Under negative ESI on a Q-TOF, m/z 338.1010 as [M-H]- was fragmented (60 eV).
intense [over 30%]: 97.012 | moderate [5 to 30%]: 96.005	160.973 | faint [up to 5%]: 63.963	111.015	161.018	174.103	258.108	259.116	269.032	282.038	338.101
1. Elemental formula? C15H21N3O2S2
2. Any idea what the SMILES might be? Cc1csc(S(=O)(=O)Nc2cc(C3CCCCC3)nn2C)c1
3. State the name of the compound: N-(3-cyclohexyl-1-methyl-1H-pyrazol-5-yl)-4-methylthiophene-2-sulfonamide
